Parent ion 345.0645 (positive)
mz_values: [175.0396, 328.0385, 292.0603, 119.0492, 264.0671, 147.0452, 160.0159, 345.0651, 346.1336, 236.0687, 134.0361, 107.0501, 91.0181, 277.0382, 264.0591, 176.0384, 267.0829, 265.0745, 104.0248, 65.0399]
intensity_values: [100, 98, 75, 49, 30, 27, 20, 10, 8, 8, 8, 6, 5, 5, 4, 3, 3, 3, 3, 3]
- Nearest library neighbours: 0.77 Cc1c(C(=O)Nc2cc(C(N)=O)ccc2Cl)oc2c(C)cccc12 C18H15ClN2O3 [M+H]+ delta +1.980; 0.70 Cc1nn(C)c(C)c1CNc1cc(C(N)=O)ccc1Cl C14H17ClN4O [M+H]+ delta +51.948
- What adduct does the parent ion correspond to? [M+H]+
- Possible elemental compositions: C8H15ClFN6O4P (+2.1 ppm), C17H13ClN2O4 (+2.4 ppm), C18H11F3N2S (-6.6 ppm), C10H18ClN2O7P (+9.3 ppm), C13H15ClFN4O2P (-9.6 ppm); 120 CHNOPSFCl formulas within 10 ppm
- Chemical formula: C17H13ClN2O4
- Substructures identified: amide, methoxy, benzene ring, furan, aryl chloride
- Best-matching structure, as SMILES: COc1ccc2occ(C(=O)Nc3cc(C(N)=O)ccc3Cl)c2c1
- MS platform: Bruker timsTOF Pro 2
- CE: 20/40/60 eV combined
- CCS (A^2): 188.0
